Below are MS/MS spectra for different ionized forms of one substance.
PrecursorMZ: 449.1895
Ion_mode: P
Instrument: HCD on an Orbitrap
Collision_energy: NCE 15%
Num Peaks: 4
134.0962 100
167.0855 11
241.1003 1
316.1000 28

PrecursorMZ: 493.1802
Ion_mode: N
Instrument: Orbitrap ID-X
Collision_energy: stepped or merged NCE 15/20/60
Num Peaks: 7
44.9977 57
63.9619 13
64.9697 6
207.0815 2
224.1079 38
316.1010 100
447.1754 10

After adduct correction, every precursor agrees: 448.1822 from 449.1895 as [M+H]+, 448.1820 from 493.1802 as [M+HCOO]-.
Q: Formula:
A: C26H28N2O3S
Q: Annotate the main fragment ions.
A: from the [M+HCOO]- precursor, 447.1754 C26H27N2O3S-; 316.1010 C17H18NO3S-; 224.1079 C15H14NO-; 64.9697 HO2S-; 63.9619 O2S-
Q: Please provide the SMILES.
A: O=C(CC(c1ccccc1)c1ccccc1)NCCS(=O)(=O)N1CCc2ccccc2C1
